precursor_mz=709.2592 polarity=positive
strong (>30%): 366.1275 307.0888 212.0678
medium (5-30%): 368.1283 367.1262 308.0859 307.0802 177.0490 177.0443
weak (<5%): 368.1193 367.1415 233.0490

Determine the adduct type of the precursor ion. [2M+Na]+. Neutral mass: 343.1354. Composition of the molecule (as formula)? C18H21N3O2S. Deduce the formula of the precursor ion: C36H42N6NaO4S2+. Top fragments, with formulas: 212.0678 C11H11NNaO2+. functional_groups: amide; benzene ring; thiazole. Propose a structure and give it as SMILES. CC(=O)NC(CC(=O)Nc1nc2c(s1)CCCC2)c1ccccc1. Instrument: Bruker timsTOF Pro 2. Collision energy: 60 eV. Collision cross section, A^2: 267.3.
